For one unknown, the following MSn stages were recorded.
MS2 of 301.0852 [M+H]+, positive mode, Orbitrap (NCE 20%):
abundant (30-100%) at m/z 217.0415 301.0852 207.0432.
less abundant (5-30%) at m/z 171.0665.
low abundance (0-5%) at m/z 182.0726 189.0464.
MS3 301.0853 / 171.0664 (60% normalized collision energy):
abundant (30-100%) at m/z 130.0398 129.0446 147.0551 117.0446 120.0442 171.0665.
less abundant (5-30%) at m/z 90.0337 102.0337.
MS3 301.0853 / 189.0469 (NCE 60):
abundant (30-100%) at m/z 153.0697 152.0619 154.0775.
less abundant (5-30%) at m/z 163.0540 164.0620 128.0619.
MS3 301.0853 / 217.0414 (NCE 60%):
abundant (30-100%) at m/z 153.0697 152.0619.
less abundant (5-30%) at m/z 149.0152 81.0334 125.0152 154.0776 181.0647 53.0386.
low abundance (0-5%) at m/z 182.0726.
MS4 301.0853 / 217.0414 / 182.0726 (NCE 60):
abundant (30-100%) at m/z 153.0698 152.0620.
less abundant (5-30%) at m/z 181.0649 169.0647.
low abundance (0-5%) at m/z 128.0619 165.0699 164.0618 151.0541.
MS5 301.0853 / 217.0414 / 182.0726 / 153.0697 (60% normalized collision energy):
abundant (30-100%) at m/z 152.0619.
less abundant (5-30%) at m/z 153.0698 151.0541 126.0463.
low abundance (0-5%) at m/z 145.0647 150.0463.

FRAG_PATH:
C15H14ClN4O+, minus C6H7ClO gives C9H7N4+
C15H14ClN4O+, minus C3H4N4O gives C12H10Cl+
C15H14ClN4O+, minus C2H4N4 gives C13H10ClO+, minus Cl gives C13H10O+, minus CHO gives C12H9+
Which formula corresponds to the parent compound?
C15H13ClN4O
What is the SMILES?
Clc1ccccc1C1CC(c2ccco2)n2ncnc2N1
